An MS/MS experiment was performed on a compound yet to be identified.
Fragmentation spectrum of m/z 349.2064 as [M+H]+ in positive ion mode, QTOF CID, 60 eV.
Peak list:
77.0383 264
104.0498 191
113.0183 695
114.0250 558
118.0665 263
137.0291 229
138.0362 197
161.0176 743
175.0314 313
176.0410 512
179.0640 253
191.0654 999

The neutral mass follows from [M+H]+ as 349.2064 - 1.0073 = 348.1991 Da.
With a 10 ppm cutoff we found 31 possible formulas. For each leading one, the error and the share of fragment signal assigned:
C18H28N4OS +2.1 ppm, 100%
C16H30FN2O3P +3.8 ppm, 73%
C15H26F2N4O3 +5.2 ppm, 64%
C17H27F3N2O2 -9.6 ppm, 64%
Chosen: C18H28N4OS. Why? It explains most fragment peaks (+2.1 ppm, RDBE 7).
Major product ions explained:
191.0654 C10H11N2S+, loss of C8H18N2O
176.0410 C9H8N2S+, loss of C9H21N2O
175.0314 C9H7N2S+, loss of C9H22N2O
161.0176 C8H5N2S+, loss of C10H24N2O
77.0383 C6H5+, loss of C12H24N4OS
Substructures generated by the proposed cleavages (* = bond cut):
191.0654 *Cc1c(C)nc2scc(C3CC3)n12
176.0410 *c1c(C)nc2scc(C3CC3)n12
175.0314 *c1c(C)nc2scc(C3CC3)n12
161.0176 *c1nc2scc(C3CC3)n2c1*
The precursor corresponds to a C18H28N4OS species with structure COCCN1CCC(NCc2c(C)nc3scc(C4CC4)n23)CC1.
